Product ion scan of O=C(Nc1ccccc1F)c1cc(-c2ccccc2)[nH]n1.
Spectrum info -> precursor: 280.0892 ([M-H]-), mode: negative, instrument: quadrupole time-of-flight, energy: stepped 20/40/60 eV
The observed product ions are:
pk 102.0344 3 [C7H4N-]
pk 155.0490 2
pk 157.0402 4
pk 168.0566 5 [C10H6N3-]
pk 260.0830 100 [C16H10N3O-]
pk 280.0892 3 [C16H11FN3O-]
Collision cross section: 165.5
